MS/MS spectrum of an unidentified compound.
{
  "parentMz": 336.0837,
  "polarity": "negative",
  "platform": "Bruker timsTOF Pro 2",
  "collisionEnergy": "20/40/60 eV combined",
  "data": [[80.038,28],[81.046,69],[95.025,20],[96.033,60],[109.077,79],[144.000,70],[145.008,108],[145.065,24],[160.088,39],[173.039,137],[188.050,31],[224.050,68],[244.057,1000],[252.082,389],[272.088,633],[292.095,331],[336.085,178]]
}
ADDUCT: [M-H]-
NEUTRAL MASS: 337.0908
PRECURSOR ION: C12H16F2N3O4S-
FRAGMENTS: 292.095 C11H16F2N3O2S-, 272.088 C11H15FN3O2S-, 173.039 C6H9N2O2S-
NEUTRAL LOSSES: CO2 (carbon dioxide) to 292.095
FORMULA: C12H17F2N3O4S
RDBE: 5
GROUPS: carboxylic acid, sulfonamide, piperidine, imidazole
SMILES: CCn1cc(S(=O)(=O)N2CCC(F)(F)C(C(=O)O)C2)nc1C
